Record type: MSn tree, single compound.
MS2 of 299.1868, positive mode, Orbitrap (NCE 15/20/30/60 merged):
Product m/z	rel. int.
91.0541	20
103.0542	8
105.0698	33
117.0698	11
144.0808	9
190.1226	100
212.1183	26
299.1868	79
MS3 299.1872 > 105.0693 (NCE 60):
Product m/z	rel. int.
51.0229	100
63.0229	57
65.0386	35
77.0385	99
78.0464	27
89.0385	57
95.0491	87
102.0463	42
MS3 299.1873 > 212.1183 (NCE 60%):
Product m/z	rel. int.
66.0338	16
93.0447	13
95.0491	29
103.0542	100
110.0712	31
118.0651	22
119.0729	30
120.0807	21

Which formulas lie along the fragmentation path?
C17H23N4O+ -(C9H14N4O)-> C8H9+
C17H23N4O+ -(C4H9NO)-> C13H14N3+
Adduct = [M+H]+
Formula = C17H22N4O
Smiles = Cc1cc(NC(CN2CCOCC2)c2ccccc2)ncn1
